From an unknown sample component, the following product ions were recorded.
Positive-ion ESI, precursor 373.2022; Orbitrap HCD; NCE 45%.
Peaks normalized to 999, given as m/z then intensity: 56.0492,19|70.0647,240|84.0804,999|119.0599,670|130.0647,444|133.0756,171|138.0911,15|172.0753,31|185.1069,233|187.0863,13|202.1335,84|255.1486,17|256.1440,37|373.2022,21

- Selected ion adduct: [M+H]+
- MolecularFormula: C23H24N4O
- Annotated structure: c1cccc2ccn(CCC(=O)N3CCCCC3c3nc4ccccc4[nH]3)c12
